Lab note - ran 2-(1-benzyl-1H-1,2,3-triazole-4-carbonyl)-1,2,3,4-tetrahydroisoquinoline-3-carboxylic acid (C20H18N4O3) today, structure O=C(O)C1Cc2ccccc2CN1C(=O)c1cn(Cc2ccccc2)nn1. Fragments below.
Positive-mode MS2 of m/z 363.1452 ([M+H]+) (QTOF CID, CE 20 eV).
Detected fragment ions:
91.054 -> I=0.422 <C7H7+>
130.067 -> I=0.122 <C9H8N+>
132.081 -> I=0.133 <C9H10N+>
156.080 -> I=0.028
158.061 -> I=0.048 <C10H8NO+>
160.077 -> I=0.407 <C10H10NO+>
176.071 -> I=0.262 <C10H10NO2+>
186.066 -> I=0.107 <C10H8N3O+>
261.140 -> I=0.110
289.135 -> I=0.035
317.140 -> I=1.000 <C19H17N4O+>
345.132 -> I=0.024
363.145 -> I=0.260 <C20H19N4O3+>
